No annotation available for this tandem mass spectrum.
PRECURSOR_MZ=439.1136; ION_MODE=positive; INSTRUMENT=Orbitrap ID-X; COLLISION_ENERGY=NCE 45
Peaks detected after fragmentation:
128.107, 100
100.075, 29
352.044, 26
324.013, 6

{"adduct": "[M+H]+", "formula": "C22H23BrN4O", "groups": "tertiary amine, benzene ring, morpholine, imidazole, aryl bromide", "smiles": "Brc1ccc(-c2cn3c4ccccc4nc3n2CCCN2CCOCC2)cc1", "name": "2-(4-bromophenyl)-1-[3-(4-morpholinyl)propyl]-1H-imidazo[1,2-a]benzimidazole"}
